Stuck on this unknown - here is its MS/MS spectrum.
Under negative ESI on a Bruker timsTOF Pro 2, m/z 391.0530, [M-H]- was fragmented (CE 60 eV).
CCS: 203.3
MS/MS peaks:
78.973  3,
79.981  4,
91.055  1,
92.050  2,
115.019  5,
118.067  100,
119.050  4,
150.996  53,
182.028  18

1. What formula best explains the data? C18H17ClN2O4S
2. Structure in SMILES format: c1cc(C(C)N(C)C(=O)c2cc3cc(Cl)ccc3o2)ccc1S(N)(=O)=O
